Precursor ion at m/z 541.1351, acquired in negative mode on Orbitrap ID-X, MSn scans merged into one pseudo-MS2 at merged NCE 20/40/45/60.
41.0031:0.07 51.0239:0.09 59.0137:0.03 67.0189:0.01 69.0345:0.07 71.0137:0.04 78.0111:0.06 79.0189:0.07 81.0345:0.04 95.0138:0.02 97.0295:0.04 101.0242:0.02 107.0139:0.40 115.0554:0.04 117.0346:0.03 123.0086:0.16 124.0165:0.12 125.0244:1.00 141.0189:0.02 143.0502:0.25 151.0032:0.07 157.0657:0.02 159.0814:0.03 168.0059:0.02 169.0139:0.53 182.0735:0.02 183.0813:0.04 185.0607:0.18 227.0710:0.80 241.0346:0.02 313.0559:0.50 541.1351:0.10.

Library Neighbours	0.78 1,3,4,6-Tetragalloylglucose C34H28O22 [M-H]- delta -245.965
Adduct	[M-H]-
Formula	C27H26O12
Precursor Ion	C27H25O12-
Fragments	313.0559 C13H13O9-; 227.0710 C14H11O3-; 169.0139 C7H5O5-; 125.0244 C6H5O3-; 107.0139 C6H3O2-
Rdbe	15
Class	Phenylpropanoids and polyketides / Stilbenes
Np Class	Shikimates and Phenylpropanoids > Stilbenoids > Monomeric stilbenes
Name	Resveratrol 4'-(6-galloylglucoside)
Smiles	O=C(OCC1OC(Oc2ccc(C=Cc3cc(O)cc(O)c3)cc2)C(O)C(O)C1O)c1cc(O)c(O)c(O)c1
Reported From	Rheum palmatum, Rheum officinale
